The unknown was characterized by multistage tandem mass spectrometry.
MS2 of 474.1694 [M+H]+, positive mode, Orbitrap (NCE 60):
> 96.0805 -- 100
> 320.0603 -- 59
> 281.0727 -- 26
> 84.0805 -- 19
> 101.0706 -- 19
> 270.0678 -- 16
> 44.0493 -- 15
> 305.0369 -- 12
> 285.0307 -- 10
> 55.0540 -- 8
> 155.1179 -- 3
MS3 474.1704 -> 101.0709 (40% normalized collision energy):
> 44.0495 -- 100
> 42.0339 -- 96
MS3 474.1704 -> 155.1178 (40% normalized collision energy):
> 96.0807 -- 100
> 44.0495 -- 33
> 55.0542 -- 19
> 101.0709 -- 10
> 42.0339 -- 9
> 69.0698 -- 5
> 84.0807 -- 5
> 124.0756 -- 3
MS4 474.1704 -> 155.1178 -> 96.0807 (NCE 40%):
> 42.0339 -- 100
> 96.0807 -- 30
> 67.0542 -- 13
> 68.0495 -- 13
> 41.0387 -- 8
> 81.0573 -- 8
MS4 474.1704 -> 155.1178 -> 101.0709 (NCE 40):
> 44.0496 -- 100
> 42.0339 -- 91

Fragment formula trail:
C23H26ClFN5O3+ -(C19H17ClFN3O2)-> C4H9N2O+
C23H26ClFN5O3+ -(C15H11ClFN3O2)-> C8H15N2O+ -(C2H5NO)-> C6H10N+
C23H26ClFN5O3+ -(C15H11ClFN3O2)-> C8H15N2O+ -(C4H6)-> C4H9N2O+
{"formula": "C23H25ClFN5O3", "class": "Organic acids and derivatives > Carboxylic acids and derivatives > Amino acids, peptides, and analogues", "smiles": "CNC(=O)CN1CCC(Oc2cc3c(Nc4cccc(Cl)c4F)ncnc3cc2OC)CC1", "name": "Sapitinib"}
